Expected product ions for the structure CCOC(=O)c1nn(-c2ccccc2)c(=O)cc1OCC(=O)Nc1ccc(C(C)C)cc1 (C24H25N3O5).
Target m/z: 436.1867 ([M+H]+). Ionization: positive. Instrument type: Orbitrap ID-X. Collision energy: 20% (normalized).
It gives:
81.0332 6; 134.0598 7 "C8H8NO+"; 176.1069 6 "C11H14NO+"; 233.0554 5 "C11H9N2O4+"; 261.0870 100 "C13H13N2O4+"; 362.1498 21 "C21H20N3O3+"; 390.1448 46 "C22H20N3O4+"; 436.1863 54 "C24H26N3O5+"
